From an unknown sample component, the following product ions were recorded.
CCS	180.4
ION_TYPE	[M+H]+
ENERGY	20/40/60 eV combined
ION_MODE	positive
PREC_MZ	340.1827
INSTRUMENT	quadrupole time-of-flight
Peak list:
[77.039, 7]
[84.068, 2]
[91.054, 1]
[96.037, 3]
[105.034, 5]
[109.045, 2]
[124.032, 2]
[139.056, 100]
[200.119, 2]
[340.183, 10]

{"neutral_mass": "339.1747", "precursor_ion": "C20H23FN3O+", "fragments": "139.056 C8H8FO+, 105.034 C7H5O+, 77.039 C6H5+", "diagnostic_ions": "77.039 = phenyl", "formula": "C20H22FN3O", "rdbe": "11", "groups": "methoxy; tertiary amine; nitrile; benzene ring; piperazine; aryl fluoride", "smiles": "COc1ccc(CN2CCN(Cc3ccccc3C#N)CC2)cc1F", "name": "2-({4-[(3-fluoro-4-methoxyphenyl)methyl]piperazin-1-yl}methyl)benzonitrile"}
